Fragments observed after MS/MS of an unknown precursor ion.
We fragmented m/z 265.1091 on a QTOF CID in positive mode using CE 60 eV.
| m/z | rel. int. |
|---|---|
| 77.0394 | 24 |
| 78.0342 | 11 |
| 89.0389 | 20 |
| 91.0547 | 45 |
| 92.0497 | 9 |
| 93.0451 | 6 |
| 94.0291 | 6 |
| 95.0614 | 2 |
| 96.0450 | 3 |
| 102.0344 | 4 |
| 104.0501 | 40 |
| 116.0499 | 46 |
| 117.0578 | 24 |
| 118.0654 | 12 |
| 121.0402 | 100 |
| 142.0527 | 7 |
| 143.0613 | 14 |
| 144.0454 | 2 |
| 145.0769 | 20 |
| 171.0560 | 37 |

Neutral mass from [M+H]+: 265.1091 - 1.0073 = 264.1018 Da.
10 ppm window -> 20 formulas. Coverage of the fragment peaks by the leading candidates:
C12H13FN4O2 -1.6 ppm, 100%
C15H12N4O +2.7 ppm, 100%
C13H17N2O2P -3.6 ppm, 100%
Parsimony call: C15H12N4O (+2.7 ppm, RDBE 12) beats C12H13FN4O2, which covers the fragments equally but needs more heteroatom kinds.
Taking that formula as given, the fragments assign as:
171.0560 C10H7N2O+, loss of C5H6N2
145.0769 C9H9N2+, loss of C6H4N2O
143.0613 C9H7N2+, loss of C6H6N2O
121.0402 C6H5N2O+, loss of C9H8N2
77.0394 C6H5+, loss of C9H8N4O; phenyl
Structural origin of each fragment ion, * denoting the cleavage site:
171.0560 *C(=O)c1cn(-c2ccccc2)cn1
145.0769 *c1cn(-c2ccccc2)cn1
143.0613 *c1cn(-c2ccccc2)cn1
121.0402 *C(=O)Nc1cccnc1
Name: 1-phenyl-N-(pyridin-3-yl)-1H-imidazole-4-carboxamide; Formula: C15H12N4O; SMILES: O=C(Nc1cccnc1)c1cn(-c2ccccc2)cn1
